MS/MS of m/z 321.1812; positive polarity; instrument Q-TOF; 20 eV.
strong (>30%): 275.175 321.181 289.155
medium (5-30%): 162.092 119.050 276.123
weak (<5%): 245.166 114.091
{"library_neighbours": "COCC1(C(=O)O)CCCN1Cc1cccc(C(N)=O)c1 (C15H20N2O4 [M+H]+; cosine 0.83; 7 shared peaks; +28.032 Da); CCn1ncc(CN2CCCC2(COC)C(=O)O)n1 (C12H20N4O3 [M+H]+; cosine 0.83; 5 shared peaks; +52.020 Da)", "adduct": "[M+H]+", "formula": "C17H24N2O4", "fragments": "289.155 C16H21N2O3+, 276.123 C15H18NO4+, 275.175 C16H23N2O2+, 245.166 C15H21N2O+, 162.092 C10H12NO+, 119.050 C8H7O+, 114.091 C6H12NO+", "rdbe": "7", "name": "1-{[3-(dimethylcarbamoyl)phenyl]methyl}-2-(methoxymethyl)pyrrolidine-2-carboxylic acid", "smiles": "COCC1(C(=O)O)CCCN1Cc1cccc(C(=O)N(C)C)c1"}
